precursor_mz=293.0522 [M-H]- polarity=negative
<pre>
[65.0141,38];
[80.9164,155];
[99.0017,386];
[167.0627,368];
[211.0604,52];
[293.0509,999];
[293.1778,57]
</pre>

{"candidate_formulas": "C14H15ClN2OS (+0.4 ppm), C12H8F6N2 (+1.1 ppm), C13H17Cl2FO2 (+1.7 ppm), C10H14O10 (+2.7 ppm), C17H8F2N2O (-3.4 ppm); 29 CHNOPSFCl formulas within 5 ppm", "formula": "C14H15ClN2OS", "rdbe": "8", "class": "Benzene and substituted derivatives / Phenylacetamides", "smiles": "CC(C)C(C(=O)Nc1nccs1)c1ccc(Cl)cc1", "name": "4-CMTB", "instrument": "Orbitrap ID-X", "collision_energy": "stepped or merged NCE 20/30/60"}
